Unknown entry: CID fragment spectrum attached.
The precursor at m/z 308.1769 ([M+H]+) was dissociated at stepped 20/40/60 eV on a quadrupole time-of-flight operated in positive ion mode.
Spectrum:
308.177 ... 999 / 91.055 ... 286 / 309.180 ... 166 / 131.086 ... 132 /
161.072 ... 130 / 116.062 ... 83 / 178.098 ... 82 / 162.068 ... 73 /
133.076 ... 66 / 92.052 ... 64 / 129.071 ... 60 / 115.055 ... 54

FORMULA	C19H21N3O
NAME	4-cyclopropyl-2-methyl-N-{[(1R,2R)-2-phenylcyclopropyl]methyl}pyrimidine-5-carboxamide
SMILES	Cc1ncc(C(=O)NCC2CC2c2ccccc2)c(C2CC2)n1
